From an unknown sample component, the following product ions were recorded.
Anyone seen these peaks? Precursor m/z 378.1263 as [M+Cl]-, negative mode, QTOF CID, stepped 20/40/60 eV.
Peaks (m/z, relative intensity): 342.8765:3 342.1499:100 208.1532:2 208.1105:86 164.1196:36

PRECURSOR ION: C15H25ClN3O4S-
FORMULA: C15H25N3O4S
SMILES: Cc1nc(C2CCCN(S(=O)(=O)CCC(C)C)C2)[nH]c1C(=O)O
